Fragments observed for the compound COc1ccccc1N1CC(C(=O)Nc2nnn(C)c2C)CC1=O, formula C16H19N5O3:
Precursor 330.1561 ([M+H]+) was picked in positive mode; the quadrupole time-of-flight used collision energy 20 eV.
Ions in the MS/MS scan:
> 30 %:
136.076 [C8H10NO+] / 195.088 [C8H11N4O2+]
5–30 %:
113.082 [C4H9N4+] / 207.088 [C9H11N4O2+] / 330.157 [C16H20N5O3+]
≤ 5 %:
113.073 / 167.082 / 218.081 [C12H12NO3+]
